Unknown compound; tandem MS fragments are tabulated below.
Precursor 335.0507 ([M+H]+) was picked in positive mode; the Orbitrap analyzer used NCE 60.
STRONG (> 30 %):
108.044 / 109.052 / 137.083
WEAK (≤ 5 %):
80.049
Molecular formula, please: C15H14N2O3S2
Please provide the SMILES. CCOc1ccc(NS(=O)(=O)c2ccc3ncsc3c2)cc1
